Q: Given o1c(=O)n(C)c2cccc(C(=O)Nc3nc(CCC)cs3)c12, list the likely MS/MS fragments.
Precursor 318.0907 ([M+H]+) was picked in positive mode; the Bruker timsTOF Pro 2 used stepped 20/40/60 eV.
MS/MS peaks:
#m/z, abundance
92.050, 5
93.035, 2
120.045, 38
148.040, 10
176.035, 96
300.081, 10
318.091, 100
